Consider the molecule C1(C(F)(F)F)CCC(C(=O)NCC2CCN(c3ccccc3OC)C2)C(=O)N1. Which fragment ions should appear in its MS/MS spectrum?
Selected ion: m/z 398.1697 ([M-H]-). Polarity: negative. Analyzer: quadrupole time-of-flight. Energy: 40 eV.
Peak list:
> 30 %: 146.042 129.016 126.036 172.022
5–30 %: 192.028 398.170 149.022 124.020 378.165 166.048 144.026 222.064 152.014
≤ 5 %: 328.167 217.099 358.157 70.994 92.032 160.057 106.030
